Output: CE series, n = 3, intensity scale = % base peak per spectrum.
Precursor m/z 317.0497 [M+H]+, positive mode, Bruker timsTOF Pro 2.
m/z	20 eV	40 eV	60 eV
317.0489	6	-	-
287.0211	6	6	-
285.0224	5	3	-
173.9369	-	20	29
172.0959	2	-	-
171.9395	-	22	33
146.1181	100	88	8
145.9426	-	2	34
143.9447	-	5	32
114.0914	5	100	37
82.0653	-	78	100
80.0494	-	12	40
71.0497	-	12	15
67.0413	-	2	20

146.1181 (C7H16NO2+) dominates at low energy and 82.0653 (C5H8N+) at high energy.
- Empirical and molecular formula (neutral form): C12H17BrN2O3
- What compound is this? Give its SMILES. COCC1CC(OC)CN1C(=O)c1cc(Br)c[nH]1
